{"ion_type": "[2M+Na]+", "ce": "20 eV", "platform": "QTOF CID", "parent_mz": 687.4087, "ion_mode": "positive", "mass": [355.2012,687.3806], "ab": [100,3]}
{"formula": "C19H28N2O3"}
